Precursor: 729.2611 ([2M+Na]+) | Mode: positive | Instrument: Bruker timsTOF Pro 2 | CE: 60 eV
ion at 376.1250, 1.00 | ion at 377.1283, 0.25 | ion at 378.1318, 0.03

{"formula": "C17H18F3N3O2"}
